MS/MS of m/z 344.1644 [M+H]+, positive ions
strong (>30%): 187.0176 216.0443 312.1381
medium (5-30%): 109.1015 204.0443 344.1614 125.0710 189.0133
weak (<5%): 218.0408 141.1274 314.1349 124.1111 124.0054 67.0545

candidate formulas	C14H23FN5O2P (-0.6 ppm), C15H25N3O4S (+1.6 ppm), C12H26FN3O5S (-1.7 ppm), C14H27ClFNO5 (+2.8 ppm), C13H27FNO6P (+3.3 ppm); 49 CHNOPSFCl formulas within 10 ppm
formula	C15H25N3O4S
fragments	312.1381 C14H22N3O3S+; 125.0710 C6H9N2O+; 109.1015 C8H13+
smiles	CC1(CNS(=O)(=O)c2cnn3c2OCCC3)CCC(OC)CC1
name	N-[(4-methoxy-1-methylcyclohexyl)methyl]-5H,6H,7H-pyrazolo[3,2-b][1,3]oxazine-3-sulfonamide
instrument	Bruker timsTOF Pro 2
collision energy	20 eV
ccs	176.6
